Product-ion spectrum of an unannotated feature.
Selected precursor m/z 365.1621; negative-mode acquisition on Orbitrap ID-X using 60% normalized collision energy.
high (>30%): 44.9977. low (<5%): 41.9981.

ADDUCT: [M+HCOO]-
NEUTRAL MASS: 320.1637
DIAGNOSTIC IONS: 41.9981 = cyanate
FORMULA: C19H20N4O
GROUPS: urea; benzene ring; pyrazole
SMILES: O=C(NCc1cccc2ccccc12)NC1CCn2nccc2C1
